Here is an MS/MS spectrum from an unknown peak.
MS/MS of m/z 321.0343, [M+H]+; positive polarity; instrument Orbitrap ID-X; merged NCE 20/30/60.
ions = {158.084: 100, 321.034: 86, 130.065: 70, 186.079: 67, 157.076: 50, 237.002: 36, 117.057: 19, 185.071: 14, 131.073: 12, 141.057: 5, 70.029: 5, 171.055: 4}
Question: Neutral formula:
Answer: C13H13BrN4O
Question: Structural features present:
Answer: amide, benzene ring, aryl bromide
Question: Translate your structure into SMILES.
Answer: CCn1nncc1C(=O)N1CCc2cc(Br)ccc21
